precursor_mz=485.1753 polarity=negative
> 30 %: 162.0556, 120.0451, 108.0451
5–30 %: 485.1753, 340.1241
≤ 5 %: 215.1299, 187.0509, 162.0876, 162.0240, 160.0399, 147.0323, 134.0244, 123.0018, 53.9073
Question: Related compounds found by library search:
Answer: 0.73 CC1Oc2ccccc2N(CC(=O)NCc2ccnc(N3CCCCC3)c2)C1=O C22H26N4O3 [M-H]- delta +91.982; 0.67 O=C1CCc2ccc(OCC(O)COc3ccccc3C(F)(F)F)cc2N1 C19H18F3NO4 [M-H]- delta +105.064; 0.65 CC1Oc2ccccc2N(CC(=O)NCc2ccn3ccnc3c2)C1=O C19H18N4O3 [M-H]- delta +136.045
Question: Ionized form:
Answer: [M-H]-
Question: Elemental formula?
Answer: C26H26N6O2S
Question: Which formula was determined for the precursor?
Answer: C26H25N6O2S-
Question: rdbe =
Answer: 17
Question: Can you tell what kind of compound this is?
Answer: Organoheterocyclic compounds > Diazinanes > Piperazines
Question: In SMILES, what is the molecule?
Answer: C=CC(=O)Nc1cccc(Oc2nc(Nc3ccc(N4CCN(C)CC4)cc3)nc3ccsc23)c1
Question: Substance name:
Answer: Olmutinib
Question: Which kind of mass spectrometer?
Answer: Orbitrap ID-X
Question: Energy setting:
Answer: merged NCE 20/45/60
